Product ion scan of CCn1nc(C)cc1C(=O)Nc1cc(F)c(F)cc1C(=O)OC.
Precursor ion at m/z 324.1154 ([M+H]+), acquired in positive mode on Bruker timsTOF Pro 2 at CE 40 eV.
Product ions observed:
+++ [>30%] at m/z 109.0401 [C5H5N2O+].
++ [5-30%] at m/z 182.0054 [C8H2F2NO2+]	264.0585 [C12H8F2N3O2+].
+ [<5%] at m/z 137.0716	156.0266 [C7H4F2NO+].
Ion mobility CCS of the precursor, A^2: 174.7
